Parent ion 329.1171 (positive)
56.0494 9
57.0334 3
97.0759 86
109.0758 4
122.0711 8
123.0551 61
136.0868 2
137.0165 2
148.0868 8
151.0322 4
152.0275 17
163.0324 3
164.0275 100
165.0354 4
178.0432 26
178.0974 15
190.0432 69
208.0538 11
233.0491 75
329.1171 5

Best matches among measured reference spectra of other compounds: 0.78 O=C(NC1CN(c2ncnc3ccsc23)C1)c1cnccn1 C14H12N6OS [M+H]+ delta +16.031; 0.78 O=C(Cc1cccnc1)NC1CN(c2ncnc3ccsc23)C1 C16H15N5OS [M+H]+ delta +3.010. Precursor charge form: [M+H]+. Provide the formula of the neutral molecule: C15H16N6OS. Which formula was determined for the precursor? C15H17N6OS+. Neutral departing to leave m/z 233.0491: C5H8N2. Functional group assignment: amide, thiophene, pyrazole, pyrimidine. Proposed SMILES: Cc1cc(C(=O)NC2CN(c3ncnc4ccsc34)C2)n(C)n1. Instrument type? Orbitrap ID-X. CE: NCE 45%.
